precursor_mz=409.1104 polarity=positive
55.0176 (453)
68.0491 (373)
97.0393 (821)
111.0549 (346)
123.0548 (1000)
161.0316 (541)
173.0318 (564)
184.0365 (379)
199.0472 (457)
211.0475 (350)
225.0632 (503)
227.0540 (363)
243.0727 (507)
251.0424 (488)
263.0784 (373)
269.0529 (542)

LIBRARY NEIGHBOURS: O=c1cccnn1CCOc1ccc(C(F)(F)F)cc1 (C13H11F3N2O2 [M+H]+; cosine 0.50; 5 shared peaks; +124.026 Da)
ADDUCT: [M+H]+
CANDIDATE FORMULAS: C11H23F2N4O6PS (-3.1 ppm), C18H20F4O4S (+3.1 ppm), C18H15F3N4O4 (-3.5 ppm), C12H23ClF2N4O5S (-3.6 ppm); 107 CHNOPSFCl formulas within 5 ppm
FORMULA: C18H15F3N4O4
SMILES: O=C1C=CN(c2c(F)cc(N3CC(CNc4ccon4)OC3=O)c(F)c2F)CC1
NAME: Contezolid
INSTRUMENT: Orbitrap ID-X
COLLISION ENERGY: NCE 60%
